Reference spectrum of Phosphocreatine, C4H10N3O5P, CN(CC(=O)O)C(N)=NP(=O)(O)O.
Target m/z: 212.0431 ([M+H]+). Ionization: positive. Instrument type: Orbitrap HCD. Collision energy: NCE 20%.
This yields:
44.0494:63 "C2H6N+";90.0547:100 "C3H8NO2+";114.0660:70 "C4H8N3O+";122.9952:14 "CH4N2O3P+";123.9792:9;167.0214:3 "C3H8N2O4P+";194.0327:6 "C4H9N3O4P+";195.0165:13 "C4H8N2O5P+";212.0435:34 "C4H11N3O5P+"
